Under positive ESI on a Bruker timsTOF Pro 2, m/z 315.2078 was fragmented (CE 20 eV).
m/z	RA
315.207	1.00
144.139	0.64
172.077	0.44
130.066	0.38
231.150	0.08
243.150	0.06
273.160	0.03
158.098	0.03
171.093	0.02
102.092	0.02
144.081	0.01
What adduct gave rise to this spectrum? [M+H]+
Proposed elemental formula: C19H26N2O2
Determine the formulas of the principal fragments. 172.077 C11H10NO+; 144.139 C8H18NO+; 130.066 C9H8N+
Identify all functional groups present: amide; benzene ring; indole
SMILES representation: C1COCCC1N(C(=O)CCc1ccc2[nH]ccc2c1)C(C)C
